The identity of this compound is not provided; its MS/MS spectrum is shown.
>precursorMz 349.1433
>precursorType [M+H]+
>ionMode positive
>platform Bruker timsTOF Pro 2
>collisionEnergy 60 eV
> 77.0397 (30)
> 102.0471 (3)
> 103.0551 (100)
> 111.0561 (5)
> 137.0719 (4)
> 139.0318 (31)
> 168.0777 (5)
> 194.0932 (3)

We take [M+H]+, so the intact neutral weighs 349.1433 - 1.0073 = 348.1360 Da.
Of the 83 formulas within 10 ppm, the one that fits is C17H21ClN4O2 (+2.1 ppm, RDBE 9).
Here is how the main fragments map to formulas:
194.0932 C9H12N3O2+, loss of C8H10ClN
168.0777 C7H10N3O2+, loss of C10H12ClN
139.0318 C8H8Cl+, loss of C9H14N4O2
103.0551 C8H7+, loss of C9H15ClN4O2
77.0397 C6H5+, loss of C11H17ClN4O2; phenyl
The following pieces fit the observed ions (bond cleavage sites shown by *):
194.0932 *CCN(CC*)c1cc(=O)n(C)c(=O)[nH]1
139.0318 *C(C)c1ccccc1Cl
103.0551 *c1ccccc1C(*)C
77.0397 *c1ccccc1*
The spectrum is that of 6-{4-[1-(2-chlorophenyl)ethyl]piperazin-1-yl}-3-methyl-1,2,3,4-tetrahydropyrimidine-2,4-dione, C17H21ClN4O2, SMILES CC(c1ccccc1Cl)N1CCN(c2cc(=O)n(C)c(=O)[nH]2)CC1.
Stereochemistry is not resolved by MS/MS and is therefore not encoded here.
